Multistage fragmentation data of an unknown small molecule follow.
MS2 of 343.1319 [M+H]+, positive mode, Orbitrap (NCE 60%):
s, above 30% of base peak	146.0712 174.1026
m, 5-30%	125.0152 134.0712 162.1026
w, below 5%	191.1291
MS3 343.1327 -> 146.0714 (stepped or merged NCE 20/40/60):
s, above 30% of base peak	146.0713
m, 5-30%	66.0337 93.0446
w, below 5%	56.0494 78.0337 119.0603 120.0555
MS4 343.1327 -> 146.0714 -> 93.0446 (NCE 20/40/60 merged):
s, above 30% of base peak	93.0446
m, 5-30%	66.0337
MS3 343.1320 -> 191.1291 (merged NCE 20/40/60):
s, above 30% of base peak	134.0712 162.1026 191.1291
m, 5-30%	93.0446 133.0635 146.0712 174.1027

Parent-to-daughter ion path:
C18H20ClN4O+ -(C10H12ClNO)-> C8H8N3+ -(C3H3N)-> C5H5N2+
C18H20ClN4O+ -(C8H5ClO)-> C10H15N4+
Based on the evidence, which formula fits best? C18H19ClN4O. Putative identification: 2-(4-CHLOROPHENYL)-N-(2-{3-ETHYL-3H-IMIDAZO[4,5-B]PYRIDIN-2-YL}ETHYL)ACETAMIDE. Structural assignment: CCn1c(CCNC(=O)Cc2ccc(Cl)cc2)nc2cccnc21.
